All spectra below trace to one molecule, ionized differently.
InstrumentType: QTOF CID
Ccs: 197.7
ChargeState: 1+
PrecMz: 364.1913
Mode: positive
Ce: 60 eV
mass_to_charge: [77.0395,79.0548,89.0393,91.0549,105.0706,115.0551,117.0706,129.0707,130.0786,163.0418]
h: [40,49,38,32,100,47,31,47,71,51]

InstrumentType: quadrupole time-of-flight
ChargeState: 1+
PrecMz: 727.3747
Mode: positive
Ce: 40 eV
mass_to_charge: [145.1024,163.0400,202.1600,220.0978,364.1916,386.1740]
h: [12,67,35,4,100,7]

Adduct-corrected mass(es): 363.1840 from 364.1913 as [M+H]+, 363.1837 from 727.3747 as [2M+H]+.
Chemical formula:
C23H25NO3
Major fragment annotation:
from the [2M+H]+ precursor, 364.1916 C23H26NO3+; 220.0978 C12H14NO3+; 202.1600 C14H20N+; 163.0400 C9H7O3+; 145.1024 C11H13+
Top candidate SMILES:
Cc1ccccc1C1CC(N(C(=O)c2ccc(CC(=O)O)cc2)C2CC2)C1
